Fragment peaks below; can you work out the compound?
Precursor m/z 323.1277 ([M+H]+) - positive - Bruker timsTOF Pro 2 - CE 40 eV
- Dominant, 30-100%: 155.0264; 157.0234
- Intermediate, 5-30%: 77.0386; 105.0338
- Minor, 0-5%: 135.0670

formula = C15H19ClN4O2
smiles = COc1ccc(CN2CC(OC)CC2c2ncn[nH]2)cc1Cl
